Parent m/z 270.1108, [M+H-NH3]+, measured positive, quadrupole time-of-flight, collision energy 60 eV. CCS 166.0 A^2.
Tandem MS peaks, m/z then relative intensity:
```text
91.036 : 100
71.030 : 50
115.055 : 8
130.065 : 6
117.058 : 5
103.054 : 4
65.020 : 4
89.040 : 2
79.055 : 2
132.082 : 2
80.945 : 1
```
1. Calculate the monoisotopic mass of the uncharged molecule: 286.1293
2. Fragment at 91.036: C4H5F2+
3. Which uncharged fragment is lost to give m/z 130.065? C5H7F3O
4. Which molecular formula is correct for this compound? C14H17F3N2O
5. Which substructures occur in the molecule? amide; primary amine; benzene ring; trifluoromethyl
6. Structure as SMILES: C1(NC(=O)C(C)(C)C(F)(F)F)Cc2ccccc2C1N
